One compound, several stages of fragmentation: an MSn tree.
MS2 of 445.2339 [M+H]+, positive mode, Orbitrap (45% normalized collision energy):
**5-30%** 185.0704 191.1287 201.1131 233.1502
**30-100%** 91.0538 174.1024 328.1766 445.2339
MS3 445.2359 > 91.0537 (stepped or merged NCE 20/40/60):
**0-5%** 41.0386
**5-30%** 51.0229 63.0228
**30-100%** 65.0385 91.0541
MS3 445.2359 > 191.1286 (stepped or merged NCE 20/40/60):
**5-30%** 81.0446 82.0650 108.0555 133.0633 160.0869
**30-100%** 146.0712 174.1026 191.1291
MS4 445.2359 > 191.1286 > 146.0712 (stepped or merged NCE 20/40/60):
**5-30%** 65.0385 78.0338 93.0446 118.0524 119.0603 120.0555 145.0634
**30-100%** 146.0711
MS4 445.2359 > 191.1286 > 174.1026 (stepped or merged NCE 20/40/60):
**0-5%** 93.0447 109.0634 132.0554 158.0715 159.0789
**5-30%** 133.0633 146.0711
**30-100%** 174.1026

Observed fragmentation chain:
C25H29N6O2+ -(C18H22N6O2)-> C7H7+
Q: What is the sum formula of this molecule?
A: C25H28N6O2
Q: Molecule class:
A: Organoheterocyclic compounds / Piperidines
Q: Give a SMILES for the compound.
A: C(C(=O)N1CCCC2(C1)Nc1cccnc1N=C2NCc1ccccc1)c1c(C)noc1C
